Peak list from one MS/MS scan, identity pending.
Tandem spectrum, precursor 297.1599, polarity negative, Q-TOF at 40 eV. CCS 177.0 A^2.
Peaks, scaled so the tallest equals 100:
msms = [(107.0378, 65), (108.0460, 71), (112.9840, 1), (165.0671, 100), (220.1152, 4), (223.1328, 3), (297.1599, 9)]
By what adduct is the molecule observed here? [M-H]-. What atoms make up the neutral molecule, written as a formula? C18H22N2O2. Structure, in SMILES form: Cc1ccc(C)c(C(C)N(C)C(=O)c2c[nH]c(C)cc2=O)c1.
